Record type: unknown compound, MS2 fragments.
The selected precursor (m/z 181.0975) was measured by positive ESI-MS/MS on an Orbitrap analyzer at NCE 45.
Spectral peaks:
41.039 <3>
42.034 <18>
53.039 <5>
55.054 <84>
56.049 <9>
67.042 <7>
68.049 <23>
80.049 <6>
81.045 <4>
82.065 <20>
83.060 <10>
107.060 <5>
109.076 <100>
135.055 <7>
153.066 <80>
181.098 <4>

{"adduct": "[M+H]+", "formula": "C9H12N2O2", "smiles": "Cn1ncc(C2CCC2)c1C(=O)O", "name": "4-cyclobutyl-1-methyl-1H-pyrazole-5-carboxylic acid"}
